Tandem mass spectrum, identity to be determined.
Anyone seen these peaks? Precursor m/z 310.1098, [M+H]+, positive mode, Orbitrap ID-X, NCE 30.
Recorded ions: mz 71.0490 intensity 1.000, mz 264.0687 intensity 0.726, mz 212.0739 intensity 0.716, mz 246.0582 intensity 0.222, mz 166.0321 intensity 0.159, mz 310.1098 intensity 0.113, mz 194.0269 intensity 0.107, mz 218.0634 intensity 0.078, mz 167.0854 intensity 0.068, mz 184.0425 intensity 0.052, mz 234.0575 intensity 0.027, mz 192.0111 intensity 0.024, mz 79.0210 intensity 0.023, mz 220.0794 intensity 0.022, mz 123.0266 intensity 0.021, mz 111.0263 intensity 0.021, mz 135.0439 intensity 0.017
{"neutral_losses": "C2H6O (ethanol) to 264.0687", "formula": "C15H19NO4S", "rdbe": "7", "smiles": "CCOC(=O)c1c(NC(=O)C2CCCO2)sc2c1CCC2"}
